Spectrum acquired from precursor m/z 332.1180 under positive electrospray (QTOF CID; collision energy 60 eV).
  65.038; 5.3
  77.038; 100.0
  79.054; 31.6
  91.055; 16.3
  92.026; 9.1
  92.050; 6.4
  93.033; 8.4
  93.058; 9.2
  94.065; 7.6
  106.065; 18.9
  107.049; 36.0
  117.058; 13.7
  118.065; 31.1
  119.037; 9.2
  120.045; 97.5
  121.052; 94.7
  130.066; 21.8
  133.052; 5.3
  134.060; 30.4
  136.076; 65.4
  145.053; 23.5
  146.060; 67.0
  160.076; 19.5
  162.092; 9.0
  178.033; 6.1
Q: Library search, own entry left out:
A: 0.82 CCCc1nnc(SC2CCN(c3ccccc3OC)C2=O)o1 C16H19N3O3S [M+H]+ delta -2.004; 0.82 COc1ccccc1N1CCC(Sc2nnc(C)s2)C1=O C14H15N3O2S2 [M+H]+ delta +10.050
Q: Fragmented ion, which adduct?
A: [M+H]+
Q: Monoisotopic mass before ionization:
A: 331.1103
Q: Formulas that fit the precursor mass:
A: C15H17N5O2S (+1.3 ppm), C12H24ClFNO4P (-2.5 ppm), C10H18ClN9S (+3.9 ppm); 58 CHNOPSFCl formulas within 10 ppm
Q: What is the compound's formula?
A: C15H17N5O2S
Q: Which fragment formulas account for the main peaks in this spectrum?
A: 146.060 C9H8NO+, 136.076 C8H10NO+, 120.045 C7H6NO+, 107.049 C7H7O+, 77.038 C6H5+
Q: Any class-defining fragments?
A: 77.038 = phenyl
Q: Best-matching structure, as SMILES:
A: C=CCn1nnnc1SC1CCN(c2ccccc2OC)C1=O
